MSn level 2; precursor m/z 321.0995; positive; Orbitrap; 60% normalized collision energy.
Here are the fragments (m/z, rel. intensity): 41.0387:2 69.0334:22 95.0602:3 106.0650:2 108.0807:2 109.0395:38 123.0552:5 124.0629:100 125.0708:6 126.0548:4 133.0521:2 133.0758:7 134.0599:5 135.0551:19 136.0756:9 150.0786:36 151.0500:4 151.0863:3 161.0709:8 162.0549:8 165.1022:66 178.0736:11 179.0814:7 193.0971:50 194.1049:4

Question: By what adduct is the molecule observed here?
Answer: [M+H]+
Question: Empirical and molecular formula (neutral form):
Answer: C16H17ClN2O3
Question: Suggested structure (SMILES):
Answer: COc1ccc(NC(=O)C(C)(C)Oc2ccc(Cl)cc2)cn1
